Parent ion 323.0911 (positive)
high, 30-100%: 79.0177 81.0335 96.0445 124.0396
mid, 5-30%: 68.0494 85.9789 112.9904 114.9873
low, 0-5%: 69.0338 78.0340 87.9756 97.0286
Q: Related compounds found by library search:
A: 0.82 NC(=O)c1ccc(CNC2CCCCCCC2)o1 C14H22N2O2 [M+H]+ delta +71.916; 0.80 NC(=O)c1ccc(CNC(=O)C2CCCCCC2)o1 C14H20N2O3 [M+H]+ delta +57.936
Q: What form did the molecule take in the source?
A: [M+H]+
Q: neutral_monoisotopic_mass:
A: 322.0833
Q: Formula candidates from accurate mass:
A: C11H15F5O5 (-0.4 ppm), C9H18ClF3N4OS (-1.2 ppm), C14H15ClN4O3 (+1.7 ppm), C12H17ClF2N4S (+2.4 ppm); 83 CHNOPSFCl formulas within 10 ppm
Q: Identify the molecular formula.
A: C14H15ClN4O3
Q: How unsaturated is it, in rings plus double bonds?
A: 9
Q: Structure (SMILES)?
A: CC(C)c1ncc(Cl)c(C(=O)NCc2ccc(C(N)=O)o2)n1
Q: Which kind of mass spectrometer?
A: Bruker timsTOF Pro 2
Q: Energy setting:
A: 60 eV
Q: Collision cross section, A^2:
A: 168.1
